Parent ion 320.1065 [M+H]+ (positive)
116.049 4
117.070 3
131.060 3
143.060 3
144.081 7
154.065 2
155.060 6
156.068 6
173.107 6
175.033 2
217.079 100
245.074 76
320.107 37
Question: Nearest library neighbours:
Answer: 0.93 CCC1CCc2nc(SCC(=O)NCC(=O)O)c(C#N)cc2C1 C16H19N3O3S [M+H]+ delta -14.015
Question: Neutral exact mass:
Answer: 319.0991
Question: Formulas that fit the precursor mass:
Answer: C15H17N3O3S (+0.5 ppm), C10H20F2NO6P (-1.3 ppm), C23H13NO (-1.5 ppm), C9H20Cl2FN5O2 (+4.4 ppm); 31 CHNOPSFCl formulas within 5 ppm
Question: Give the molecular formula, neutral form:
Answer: C15H17N3O3S
Question: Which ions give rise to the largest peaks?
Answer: 245.074 C13H13N2OS+; 217.079 C12H13N2S+; 144.081 C10H10N+
Question: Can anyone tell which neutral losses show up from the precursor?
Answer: C2H5NO2 (glycine) to 245.074
Question: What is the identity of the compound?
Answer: ({[(3-cyano-6,7,8,9-tetrahydro-5H-cyclohepta[b]pyridin-2-yl)sulfanyl]acetyl}amino)acetic acid
Question: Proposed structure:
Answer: N#Cc1cc2c(nc1SCC(=O)NCC(=O)O)CCCCC2
Question: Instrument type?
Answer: Orbitrap ID-X, MSn scans merged into one pseudo-MS2
Question: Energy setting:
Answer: merged NCE 15/20/40/60
